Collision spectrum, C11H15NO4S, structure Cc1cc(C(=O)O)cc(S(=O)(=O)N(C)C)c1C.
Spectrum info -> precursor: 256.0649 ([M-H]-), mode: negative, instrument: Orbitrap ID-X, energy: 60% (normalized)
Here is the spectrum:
Large: [63.9620 [O2S-]	64.9698 [HO2S-]]
Medium: [108.0120 [C2H6NO2S-]]
